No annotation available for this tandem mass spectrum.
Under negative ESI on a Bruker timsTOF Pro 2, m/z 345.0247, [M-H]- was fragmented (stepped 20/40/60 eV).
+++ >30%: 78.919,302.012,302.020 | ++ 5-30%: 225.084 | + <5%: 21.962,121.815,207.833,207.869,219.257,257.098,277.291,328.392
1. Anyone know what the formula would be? C16H15BrN2O2
2. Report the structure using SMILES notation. c1(C(=O)NC(C(N)=O)c2cccc(Br)c2)ccccc1C
